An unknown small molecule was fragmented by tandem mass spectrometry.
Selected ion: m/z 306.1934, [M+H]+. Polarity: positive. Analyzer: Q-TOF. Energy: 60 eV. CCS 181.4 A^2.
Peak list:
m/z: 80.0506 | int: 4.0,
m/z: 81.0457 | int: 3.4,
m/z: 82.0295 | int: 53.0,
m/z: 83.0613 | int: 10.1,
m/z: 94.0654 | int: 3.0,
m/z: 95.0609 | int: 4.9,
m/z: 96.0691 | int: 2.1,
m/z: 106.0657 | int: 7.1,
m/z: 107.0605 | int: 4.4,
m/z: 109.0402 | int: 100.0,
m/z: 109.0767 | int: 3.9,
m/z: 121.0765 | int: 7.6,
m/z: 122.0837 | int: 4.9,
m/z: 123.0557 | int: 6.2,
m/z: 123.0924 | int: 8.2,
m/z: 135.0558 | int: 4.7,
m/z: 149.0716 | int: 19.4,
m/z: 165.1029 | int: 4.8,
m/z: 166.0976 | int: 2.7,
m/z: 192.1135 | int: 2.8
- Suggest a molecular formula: C15H23N5O2
- In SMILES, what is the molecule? Cc1nc(C(C)(C)NC(=O)c2cn(C)nc2C(C)(C)C)no1
